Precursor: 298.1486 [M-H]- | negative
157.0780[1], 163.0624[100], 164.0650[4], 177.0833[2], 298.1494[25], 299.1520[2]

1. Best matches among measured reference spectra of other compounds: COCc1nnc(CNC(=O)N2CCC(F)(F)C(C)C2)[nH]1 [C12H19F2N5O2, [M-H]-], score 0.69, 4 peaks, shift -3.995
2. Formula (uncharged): C13H19F2N5O
3. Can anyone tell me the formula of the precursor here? C13H18F2N5O-
4. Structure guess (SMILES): CC1CN(C(=O)NCc2nc(C3CC3)n[nH]2)CCC1(F)F
5. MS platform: Bruker timsTOF Pro 2
6. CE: 20 eV
7. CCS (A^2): 173.2
